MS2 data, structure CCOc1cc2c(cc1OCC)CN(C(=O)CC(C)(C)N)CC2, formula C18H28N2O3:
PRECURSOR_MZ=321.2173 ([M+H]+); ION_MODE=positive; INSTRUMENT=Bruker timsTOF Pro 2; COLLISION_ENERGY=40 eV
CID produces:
        m/z  Intensität   Zuordnung
-----------------------------------
    121.065          13      C8H9O+
    128.049          10
    131.049          12      C9H7O+
    137.060          25     C8H9O2+
    146.060          78
    149.060          27     C9H9O2+
    165.091          43   C10H13O2+
    174.055         100
    177.091          15   C11H13O2+
    191.058          11
    192.066          46
    193.120          36
    194.119          16  C11H16NO2+
    220.097          38  C12H14NO3+
    222.149          29  C13H20NO2+
    248.128          24  C14H18NO3+
CCS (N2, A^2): 189.5
